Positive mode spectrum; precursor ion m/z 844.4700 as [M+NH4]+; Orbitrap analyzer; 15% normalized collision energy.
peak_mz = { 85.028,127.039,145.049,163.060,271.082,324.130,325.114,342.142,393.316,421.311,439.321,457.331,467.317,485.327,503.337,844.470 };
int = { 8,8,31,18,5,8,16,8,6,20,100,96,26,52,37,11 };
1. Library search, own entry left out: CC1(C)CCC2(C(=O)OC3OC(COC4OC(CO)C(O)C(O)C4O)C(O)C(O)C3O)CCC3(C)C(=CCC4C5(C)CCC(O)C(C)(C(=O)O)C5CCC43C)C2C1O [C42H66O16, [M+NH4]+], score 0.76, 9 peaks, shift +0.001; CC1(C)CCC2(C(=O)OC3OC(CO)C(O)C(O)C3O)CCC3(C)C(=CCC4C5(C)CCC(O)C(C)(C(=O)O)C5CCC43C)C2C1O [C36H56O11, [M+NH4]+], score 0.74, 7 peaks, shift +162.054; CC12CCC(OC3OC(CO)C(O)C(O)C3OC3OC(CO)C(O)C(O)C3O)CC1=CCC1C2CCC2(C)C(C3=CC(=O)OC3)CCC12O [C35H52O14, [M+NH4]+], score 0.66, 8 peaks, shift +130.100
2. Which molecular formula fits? C42H66O16
3. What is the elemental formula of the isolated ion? C42H70NO16+
4. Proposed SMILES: CC1CCC2(C(=O)OC3OC(COC4OC(CO)C(O)C(O)C4O)C(O)C(O)C3O)CCC3(C)C(=CCC4C5(C)CCC(O)C(C)(C(=O)O)C5CCC43C)C2C1(C)O
